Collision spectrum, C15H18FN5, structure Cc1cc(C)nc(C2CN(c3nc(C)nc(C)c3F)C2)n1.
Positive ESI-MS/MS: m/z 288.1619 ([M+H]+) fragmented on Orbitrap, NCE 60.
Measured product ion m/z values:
# >30%
154.0774 [C7H9FN3+]
# 5-30%
72.0241	86.0397	95.0601 [C5H7N2+]	113.0508 [C5H6FN2+]	132.0681	135.0916 [C8H11N2+]	147.0916 [C9H11N2+]
# <5%
42.0337 [C2H4N+]	59.0289	93.0445 [C5H5N2+]	112.0755	125.0507 [C6H6FN2+]	127.0664 [C6H8FN2+]	131.0603 [C8H7N2+]	146.0838
